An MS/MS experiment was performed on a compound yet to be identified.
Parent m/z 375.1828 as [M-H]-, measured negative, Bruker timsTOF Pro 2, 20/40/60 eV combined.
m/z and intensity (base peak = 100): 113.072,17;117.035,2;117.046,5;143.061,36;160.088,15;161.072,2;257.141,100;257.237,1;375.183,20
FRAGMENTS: 257.141 C14H17N4O-, 160.088 C9H10N3-, 143.061 C9H7N2-, 117.046 C7H5N2-, 113.072 C5H9N2O-
FORMULA: C22H24N4O2
SMILES: N(C(=O)C1CCCN1C(=O)Cc1ccccc1)C(C)c1nc2ccccc2[nH]1
